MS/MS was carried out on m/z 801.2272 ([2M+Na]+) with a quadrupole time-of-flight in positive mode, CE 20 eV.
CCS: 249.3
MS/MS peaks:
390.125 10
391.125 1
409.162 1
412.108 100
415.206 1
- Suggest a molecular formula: C19H17F2N3O4
